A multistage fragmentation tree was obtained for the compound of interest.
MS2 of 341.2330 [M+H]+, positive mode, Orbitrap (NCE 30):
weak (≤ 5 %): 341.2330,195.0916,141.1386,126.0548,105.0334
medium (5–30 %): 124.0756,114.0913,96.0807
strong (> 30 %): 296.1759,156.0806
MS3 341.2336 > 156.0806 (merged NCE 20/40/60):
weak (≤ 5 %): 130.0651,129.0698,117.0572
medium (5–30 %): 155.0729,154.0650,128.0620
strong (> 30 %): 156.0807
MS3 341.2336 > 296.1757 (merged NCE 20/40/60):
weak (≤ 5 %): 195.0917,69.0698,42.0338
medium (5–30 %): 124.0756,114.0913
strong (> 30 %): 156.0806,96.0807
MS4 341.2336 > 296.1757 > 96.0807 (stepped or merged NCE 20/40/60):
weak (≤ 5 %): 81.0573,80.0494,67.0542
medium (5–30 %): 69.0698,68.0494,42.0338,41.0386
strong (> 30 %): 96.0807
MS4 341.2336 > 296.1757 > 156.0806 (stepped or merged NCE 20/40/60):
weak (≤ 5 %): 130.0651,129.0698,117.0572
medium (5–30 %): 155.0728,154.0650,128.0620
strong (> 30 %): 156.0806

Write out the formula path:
C20H29N4O+ -(C9H19N3O)-> C11H10N+
C20H29N4O+ -(C2H7N)-> C18H22N3O+ -(C12H12N2O)-> C6H10N+
C20H29N4O+ -(C2H7N)-> C18H22N3O+ -(C7H12N2O)-> C11H10N+
Formula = C20H28N4O
Smiles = CN(C)C1CCCN(CC(=O)NCCc2cccc3cccnc23)C1
